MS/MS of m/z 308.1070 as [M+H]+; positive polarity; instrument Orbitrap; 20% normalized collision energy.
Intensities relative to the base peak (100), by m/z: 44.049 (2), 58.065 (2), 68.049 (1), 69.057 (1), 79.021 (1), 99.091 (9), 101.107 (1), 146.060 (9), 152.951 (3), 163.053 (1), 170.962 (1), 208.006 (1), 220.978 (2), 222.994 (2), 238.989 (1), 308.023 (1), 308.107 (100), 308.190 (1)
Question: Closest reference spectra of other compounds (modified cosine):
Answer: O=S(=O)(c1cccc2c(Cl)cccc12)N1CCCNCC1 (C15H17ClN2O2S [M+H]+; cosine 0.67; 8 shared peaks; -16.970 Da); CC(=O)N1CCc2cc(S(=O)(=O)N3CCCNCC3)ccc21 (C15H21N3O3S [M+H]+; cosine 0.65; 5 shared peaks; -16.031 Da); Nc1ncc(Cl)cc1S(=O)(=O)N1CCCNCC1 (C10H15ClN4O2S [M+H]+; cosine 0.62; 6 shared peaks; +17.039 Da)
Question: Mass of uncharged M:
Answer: 307.0991
Question: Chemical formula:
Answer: C14H17N3O3S
Question: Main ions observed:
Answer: 146.060 C9H8NO+, 99.091 C5H11N2+
Question: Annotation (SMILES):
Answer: O=c1[nH]ccc2c(S(=O)(=O)N3CCCNCC3)cccc12
Question: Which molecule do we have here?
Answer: Hydroxyfasudil
